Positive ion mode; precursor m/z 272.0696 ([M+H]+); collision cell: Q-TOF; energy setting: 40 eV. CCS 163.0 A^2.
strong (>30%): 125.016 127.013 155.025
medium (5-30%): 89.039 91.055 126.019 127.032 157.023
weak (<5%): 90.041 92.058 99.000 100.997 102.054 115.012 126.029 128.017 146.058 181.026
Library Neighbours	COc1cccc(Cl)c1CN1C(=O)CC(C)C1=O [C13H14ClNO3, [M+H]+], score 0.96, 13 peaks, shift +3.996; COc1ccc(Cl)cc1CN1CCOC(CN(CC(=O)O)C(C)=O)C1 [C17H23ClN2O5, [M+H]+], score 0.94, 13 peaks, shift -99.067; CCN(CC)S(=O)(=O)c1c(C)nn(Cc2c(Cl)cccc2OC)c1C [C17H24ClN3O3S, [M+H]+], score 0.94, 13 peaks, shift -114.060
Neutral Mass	271.0611
Formula	C12H14ClNO4
Diagnostic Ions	125.016 = chlorobenzyl
Smiles	Cc1c(Cl)cccc1OCC(=O)NC(C)C(=O)O
